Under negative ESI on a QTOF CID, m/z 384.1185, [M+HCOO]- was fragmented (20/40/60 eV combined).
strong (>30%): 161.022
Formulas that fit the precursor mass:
C12H18N7O3P (-1.7 ppm), C16H16F3N3O2 (+2.5 ppm), C15H21ClF3NO2 (-2.9 ppm); 64 CHNOPSFCl formulas within 10 ppm
From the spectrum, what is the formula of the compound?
C16H16F3N3O2
Enter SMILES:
O=C(NCCOc1ccccc1C(F)(F)F)NCc1cccnc1
